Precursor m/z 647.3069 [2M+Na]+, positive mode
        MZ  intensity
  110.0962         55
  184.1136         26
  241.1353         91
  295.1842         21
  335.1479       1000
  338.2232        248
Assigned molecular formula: C17H20N4O2
SMILES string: Cc1cc(O)ccc1C(=O)NCc1nnc(C2CC2)n1C1CC1
Which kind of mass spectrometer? Bruker timsTOF Pro 2
Collision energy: stepped 20/40/60 eV
Collision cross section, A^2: 258.1
